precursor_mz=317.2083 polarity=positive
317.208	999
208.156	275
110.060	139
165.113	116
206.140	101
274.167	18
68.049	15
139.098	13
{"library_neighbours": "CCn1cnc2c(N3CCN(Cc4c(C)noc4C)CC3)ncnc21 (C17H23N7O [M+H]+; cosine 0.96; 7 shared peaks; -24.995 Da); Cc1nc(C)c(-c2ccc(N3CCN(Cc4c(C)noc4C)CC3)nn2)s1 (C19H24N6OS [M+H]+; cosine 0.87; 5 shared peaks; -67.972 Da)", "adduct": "[M+H]+", "formula": "C16H24N6O", "precursor_ion": "C16H25N6O+", "groups": "tertiary amine, piperazine, pyrimidine", "smiles": "Cc1noc(C)c1CN1CCN(c2nccc(N(C)C)n2)CC1", "name": "2-{4-[(3,5-dimethyl-1,2-oxazol-4-yl)methyl]piperazin-1-yl}-N,N-dimethylpyrimidin-4-amine", "instrument": "Orbitrap ID-X", "collision_energy": "NCE 20%"}
